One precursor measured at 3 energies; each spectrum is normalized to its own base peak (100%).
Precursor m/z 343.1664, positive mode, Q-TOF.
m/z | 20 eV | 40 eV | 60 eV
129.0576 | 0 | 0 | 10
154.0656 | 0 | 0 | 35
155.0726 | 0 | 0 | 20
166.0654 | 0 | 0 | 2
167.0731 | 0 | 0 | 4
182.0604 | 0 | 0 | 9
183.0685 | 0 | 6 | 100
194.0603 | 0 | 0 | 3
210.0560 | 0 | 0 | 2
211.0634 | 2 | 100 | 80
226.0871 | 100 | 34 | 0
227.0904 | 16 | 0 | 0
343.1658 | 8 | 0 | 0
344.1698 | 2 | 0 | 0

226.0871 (C14H12NO2+) rules the low-energy spectrum, and 183.0685 (C12H9NO+) rules the high-energy one.
1. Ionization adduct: [M+H]+
2. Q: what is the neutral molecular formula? C19H22N2O4
3. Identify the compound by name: N-[(3-hydroxyoxolan-3-yl)methyl]-2-[(2-methoxyphenyl)amino]benzamide
4. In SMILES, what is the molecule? COc1ccccc1Nc1ccccc1C(=O)NCC1(O)CCOC1
